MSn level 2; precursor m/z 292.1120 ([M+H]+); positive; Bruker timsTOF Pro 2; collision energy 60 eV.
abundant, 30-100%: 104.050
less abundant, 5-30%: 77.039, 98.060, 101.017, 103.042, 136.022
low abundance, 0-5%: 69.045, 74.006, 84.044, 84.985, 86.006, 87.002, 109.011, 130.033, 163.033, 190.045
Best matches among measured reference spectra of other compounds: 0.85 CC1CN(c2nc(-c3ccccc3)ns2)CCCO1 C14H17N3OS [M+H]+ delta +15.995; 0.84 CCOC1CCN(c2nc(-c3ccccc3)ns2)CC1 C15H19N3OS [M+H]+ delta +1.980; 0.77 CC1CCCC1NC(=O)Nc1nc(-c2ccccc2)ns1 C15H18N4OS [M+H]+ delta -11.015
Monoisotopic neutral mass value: 291.1041
Which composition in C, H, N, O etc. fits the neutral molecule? C14H17N3O2S
Are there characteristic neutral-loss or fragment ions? 77.039 = phenyl
Name: 2-(methoxymethyl)-4-(3-phenyl-1,2,4-thiadiazol-5-yl)morpholine
Resolved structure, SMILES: COCC1CN(c2nc(-c3ccccc3)ns2)CCO1
